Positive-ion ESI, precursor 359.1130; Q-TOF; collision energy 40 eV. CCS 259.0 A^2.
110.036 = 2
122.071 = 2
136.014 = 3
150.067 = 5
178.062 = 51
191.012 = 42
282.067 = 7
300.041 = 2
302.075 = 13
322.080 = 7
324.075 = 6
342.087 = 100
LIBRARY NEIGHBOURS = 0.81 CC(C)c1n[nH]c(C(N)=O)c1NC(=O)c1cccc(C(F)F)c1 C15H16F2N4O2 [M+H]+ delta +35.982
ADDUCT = [M+H]+
FORMULA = C15H14F4N4O2
FRAGMENTS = 342.087 C15H12F4N3O2+; 324.075 C15H10F4N3O+; 322.080 C15H11F3N3O2+; 302.075 C15H10F2N3O2+; 178.062 C8H8N3O2+; 136.014 C5H2N3O2+
SMILES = CC(C)c1n[nH]c(C(N)=O)c1NC(=O)c1cccc(C(F)(F)F)c1F
NAME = 4-[2-fluoro-3-(trifluoromethyl)benzamido]-3-(propan-2-yl)-1H-pyrazole-5-carboxamide
